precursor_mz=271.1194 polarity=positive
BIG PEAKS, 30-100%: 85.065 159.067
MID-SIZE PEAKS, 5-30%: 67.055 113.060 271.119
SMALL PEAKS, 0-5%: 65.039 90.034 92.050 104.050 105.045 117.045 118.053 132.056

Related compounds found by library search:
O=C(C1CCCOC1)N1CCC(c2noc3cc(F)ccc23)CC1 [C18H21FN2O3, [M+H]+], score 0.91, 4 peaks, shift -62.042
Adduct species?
[M+H]+
Exact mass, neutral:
270.1117
Q: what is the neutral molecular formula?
C14H14N4O2
MS2 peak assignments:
159.067 C8H7N4+; 118.053 C7H6N2+; 85.065 C5H9O+; 67.055 C5H7+
Resolved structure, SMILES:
c12ccccc1c(-c1noc(C3CCOCC3)n1)n[nH]2
Instrument:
Bruker timsTOF Pro 2
Collision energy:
20/40/60 eV combined
CCS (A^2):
161.9
